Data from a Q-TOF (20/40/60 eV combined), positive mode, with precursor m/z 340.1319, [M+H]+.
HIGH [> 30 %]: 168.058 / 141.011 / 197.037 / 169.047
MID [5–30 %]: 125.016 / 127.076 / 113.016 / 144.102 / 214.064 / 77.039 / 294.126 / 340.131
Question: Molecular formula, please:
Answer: C17H22ClNO4
Question: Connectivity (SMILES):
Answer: CCC(NC(=O)C1CCOC1CC)(C(=O)O)c1ccc(Cl)cc1
Question: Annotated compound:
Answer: rac-2-(4-chlorophenyl)-2-{[(2R,3S)-2-ethyloxolan-3-yl]formamido}butanoic acid
